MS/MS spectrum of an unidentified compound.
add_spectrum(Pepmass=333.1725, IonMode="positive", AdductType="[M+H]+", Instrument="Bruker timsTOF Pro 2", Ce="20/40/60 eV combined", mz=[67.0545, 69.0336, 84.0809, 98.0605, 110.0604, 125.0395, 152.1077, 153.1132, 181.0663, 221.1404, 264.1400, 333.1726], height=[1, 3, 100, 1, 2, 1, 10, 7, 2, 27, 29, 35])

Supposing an [M+H]+ ion, M works out to 333.1725 - 1.0073 = 332.1652 Da.
Accurate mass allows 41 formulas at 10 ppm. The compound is C17H21FN4O2 (+1.1 ppm, 9 rings plus double bonds).
Top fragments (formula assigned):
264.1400 C15H19FNO2+, loss of C2H3N3
153.1132 C7H13N4+, loss of C10H9FO2
84.0809 C5H10N+, loss of C12H12FN3O2; tetrahydropyridinium (piperidine type)
These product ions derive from O=C(CCCOc1cccc(F)c1)N1CCCC(n2cncn2)C1, molecular formula C17H21FN4O2.
